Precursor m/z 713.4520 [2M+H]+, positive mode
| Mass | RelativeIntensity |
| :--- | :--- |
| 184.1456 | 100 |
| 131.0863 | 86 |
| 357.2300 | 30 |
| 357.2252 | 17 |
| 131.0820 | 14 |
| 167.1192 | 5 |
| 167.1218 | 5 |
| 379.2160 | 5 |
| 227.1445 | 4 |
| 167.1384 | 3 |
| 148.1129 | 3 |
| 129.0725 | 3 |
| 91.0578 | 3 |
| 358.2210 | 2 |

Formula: C20H28N4O2
Rdbe: 9
Groups: urea, benzene ring
Smiles: N(C(=O)NC(C)(C)c1noc(C(C)(C)C)n1)C(c1ccccc1)C1CC1
Instrument: Bruker timsTOF Pro 2
Collision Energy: 40 eV
Ccs: 272.2
